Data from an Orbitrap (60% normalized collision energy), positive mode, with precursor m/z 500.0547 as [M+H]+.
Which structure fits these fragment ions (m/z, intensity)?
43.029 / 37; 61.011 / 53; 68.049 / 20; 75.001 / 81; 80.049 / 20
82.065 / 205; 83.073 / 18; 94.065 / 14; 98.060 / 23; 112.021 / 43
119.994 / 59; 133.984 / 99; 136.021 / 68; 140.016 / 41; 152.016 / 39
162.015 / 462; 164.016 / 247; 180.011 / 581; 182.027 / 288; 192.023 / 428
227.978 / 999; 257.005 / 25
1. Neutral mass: 499.0476
2. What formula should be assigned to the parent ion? C18H22N5O4S4+
3. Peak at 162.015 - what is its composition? C4H8N3S2+
4. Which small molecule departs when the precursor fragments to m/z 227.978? C10H16N4OS2
5. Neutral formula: C18H21N5O4S4
6. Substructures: amide; sulfonamide; thioether; benzene ring; piperidine; thiazole
7. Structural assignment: CCSc1nnc(NC(=O)C2CCN(S(=O)(=O)c3ccc4c(c3)sc(=O)n4C)CC2)s1
